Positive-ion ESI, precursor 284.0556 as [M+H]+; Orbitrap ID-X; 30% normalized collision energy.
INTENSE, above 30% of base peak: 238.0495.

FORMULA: C13H11F2NO2S
SMILES: CC(C)(C(=O)O)c1csc(-c2cc(F)ccc2F)n1
